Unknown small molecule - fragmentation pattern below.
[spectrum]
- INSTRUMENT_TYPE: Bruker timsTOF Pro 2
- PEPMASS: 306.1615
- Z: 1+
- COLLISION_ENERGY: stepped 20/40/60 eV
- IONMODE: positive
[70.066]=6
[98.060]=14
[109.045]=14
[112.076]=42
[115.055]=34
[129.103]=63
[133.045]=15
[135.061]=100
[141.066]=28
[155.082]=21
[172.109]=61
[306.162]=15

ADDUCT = [M+H]+
PRECURSOR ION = C16H21FN3O2+
FORMULA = C16H20FN3O2
RDBE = 8
SMILES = CN1CC(NC(=O)NC2CCc3ccc(F)cc32)CCC1=O
